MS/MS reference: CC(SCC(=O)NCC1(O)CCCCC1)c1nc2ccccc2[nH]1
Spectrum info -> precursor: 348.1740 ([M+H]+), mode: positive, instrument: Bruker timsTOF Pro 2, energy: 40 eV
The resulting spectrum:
92.050|0.03
95.086|0.07
112.113|0.09
119.061|0.05
143.061|0.07
145.077|0.67
154.123|0.05
177.049|1.00
179.045|0.05
219.059|0.07
Ion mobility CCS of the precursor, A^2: 188.7
